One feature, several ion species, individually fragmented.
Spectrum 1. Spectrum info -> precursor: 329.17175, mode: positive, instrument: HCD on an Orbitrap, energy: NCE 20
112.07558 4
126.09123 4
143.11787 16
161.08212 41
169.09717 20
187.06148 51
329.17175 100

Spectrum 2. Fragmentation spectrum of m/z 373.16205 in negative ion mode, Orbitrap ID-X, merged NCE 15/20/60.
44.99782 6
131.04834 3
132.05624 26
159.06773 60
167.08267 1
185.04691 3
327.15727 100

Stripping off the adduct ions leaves 328.1645 from 329.17175 as [M+H]+, 328.1638 from 373.16205 as [M+HCOO]-.
Question: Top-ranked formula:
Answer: C16H20N6O2
Question: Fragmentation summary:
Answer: from the [M+HCOO]- precursor, 327.15727 C16H19N6O2-, 159.06773 C8H7N4-
Question: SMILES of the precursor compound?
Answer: CN1CC(CCNC(=O)Nc2cnn(-c3ccncc3)c2)CC1=O
